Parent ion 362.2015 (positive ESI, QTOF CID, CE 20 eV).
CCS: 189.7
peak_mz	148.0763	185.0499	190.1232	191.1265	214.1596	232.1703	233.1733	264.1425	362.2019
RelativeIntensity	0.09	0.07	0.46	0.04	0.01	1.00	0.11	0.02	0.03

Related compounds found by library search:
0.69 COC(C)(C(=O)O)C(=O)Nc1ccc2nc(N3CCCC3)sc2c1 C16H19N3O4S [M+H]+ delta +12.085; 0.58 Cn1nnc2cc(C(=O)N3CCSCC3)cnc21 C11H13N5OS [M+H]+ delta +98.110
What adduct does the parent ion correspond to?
[M+H]+
Neutral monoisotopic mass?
361.1936
Based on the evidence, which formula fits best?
C18H27N5OS
Annotated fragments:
232.1703 C15H22NO+, 190.1232 C12H16NO+, 185.0499 C6H9N4OS+
Which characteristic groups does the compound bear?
amide, thioether, benzene ring
Proposed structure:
CCn1nnnc1SCCC(=O)Nc1c(C(C)C)cccc1C(C)C
